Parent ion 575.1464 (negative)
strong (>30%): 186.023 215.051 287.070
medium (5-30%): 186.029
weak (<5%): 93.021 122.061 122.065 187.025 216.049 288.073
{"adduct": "[2M-H]-", "formula": "C11H16N2O5S", "precursor_ion": "C22H31N4O10S2-", "groups": "carboxylic acid; sulfonamide; pyridine", "smiles": "CCOc1ccc(S(=O)(=O)N(C)C(C)C(=O)O)cn1", "name": "2-(N-methyl-6-ethoxypyridine-3-sulfonamido)propanoic acid", "instrument": "Bruker timsTOF Pro 2", "collision_energy": "40 eV", "ccs": "221.7"}
